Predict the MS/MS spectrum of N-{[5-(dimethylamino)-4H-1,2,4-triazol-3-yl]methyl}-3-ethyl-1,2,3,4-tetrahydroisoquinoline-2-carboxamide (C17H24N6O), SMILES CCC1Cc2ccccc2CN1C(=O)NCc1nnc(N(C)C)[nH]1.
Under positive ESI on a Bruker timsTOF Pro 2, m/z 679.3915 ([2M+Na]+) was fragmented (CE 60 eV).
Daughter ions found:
ion at 109.077, 3
ion at 190.069, 12
ion at 190.074, 18
ion at 351.191, 100
CCS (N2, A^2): 255.0
